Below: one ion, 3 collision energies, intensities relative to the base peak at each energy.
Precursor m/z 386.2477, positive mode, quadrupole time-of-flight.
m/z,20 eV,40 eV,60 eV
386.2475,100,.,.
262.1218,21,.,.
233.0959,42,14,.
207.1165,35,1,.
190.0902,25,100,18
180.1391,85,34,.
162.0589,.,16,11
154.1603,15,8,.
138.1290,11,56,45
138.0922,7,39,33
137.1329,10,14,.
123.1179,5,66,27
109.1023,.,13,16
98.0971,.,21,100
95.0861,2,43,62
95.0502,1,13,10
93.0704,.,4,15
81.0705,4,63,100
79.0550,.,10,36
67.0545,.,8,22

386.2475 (C19H36N3O3S+) dominates at low energy and 81.0705 (C6H9+) at high energy.
{"adduct": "[M+H]+", "fragments": "262.1218 C10H20N3O3S+; 190.0902 C8H16NO2S+; 180.1391 C11H18NO+; 162.0589 C6H12NO2S+; 154.1603 C10H20N+; 138.1290 C9H16N+; 138.0922 C8H12NO+; 137.1329 C10H17+", "formula": "C19H35N3O3S", "smiles": "CCS(=O)(=O)N1CCC(CNC(=O)N2CC3(CCCC3)C2C(C)C)CC1"}
